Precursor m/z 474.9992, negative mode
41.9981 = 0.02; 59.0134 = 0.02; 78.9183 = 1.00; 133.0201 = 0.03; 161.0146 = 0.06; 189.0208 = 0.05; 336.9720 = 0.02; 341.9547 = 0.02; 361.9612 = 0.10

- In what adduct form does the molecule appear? [M+Cl]-
- Formula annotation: C17H15BrF2N4O3
- Which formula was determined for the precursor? C17H15BrClF2N4O3-
- Determine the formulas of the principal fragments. 78.9183 Br-
- So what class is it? Benzoic acids and derivatives
- Predicted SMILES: Cn1cnc2c(F)c(Nc3ccc(Br)cc3F)c(C(=O)NOCCO)cc21
- Title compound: Binimetinib
- MS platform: Orbitrap ID-X
- Energy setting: NCE 60
